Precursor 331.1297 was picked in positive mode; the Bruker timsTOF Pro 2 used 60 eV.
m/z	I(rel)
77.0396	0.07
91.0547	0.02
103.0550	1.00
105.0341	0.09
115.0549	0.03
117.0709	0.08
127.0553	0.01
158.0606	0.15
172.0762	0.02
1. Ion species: [M+H]+
2. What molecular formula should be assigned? C17H18N2O5
3. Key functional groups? carboxylic acid; amide; benzene ring; morpholine
4. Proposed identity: 4-[3-(5-phenyl-1,3-oxazol-2-yl)propanoyl]morpholine-3-carboxylic acid
5. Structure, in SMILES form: c1ccccc1-c1cnc(CCC(=O)N2CCOCC2C(=O)O)o1
